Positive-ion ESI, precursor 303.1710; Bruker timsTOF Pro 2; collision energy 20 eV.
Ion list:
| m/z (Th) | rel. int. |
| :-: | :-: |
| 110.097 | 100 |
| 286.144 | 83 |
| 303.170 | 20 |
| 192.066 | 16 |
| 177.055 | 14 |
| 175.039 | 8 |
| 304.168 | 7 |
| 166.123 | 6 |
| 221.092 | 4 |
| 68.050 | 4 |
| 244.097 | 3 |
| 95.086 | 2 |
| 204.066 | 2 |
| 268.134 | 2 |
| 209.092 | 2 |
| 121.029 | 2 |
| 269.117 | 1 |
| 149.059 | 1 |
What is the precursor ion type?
[M+H]+
Exact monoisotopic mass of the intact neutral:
302.1630
Assign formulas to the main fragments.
286.144 C17H20NO3+, 192.066 C10H10NO3+, 110.097 C7H12N+
Name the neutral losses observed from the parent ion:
H3N (ammonia) to 286.144
Identify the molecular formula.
C17H22N2O3
Functional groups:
amide; benzene ring; piperidine; pyrrolidine
What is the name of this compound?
3-(3-{6,6-dimethyl-3-azabicyclo[3.1.0]hexan-3-yl}-3-oxopropoxy)benzamide
Predicted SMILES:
CC1(C)C2CN(C(=O)CCOc3cccc(C(N)=O)c3)CC21
